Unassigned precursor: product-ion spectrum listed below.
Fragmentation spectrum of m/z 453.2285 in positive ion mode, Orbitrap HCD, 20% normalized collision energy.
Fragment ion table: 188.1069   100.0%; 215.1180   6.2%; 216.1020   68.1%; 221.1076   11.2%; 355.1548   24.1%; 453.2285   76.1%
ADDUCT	[M+H]+
FORMULA	C28H28N4O2
GROUPS	amide, lactam, benzene ring, imidazole
SMILES	CC(C)C(C(=O)NC(Cc1ccccc1)c1nc2ccccc2[nH]1)N1Cc2ccccc2C1=O
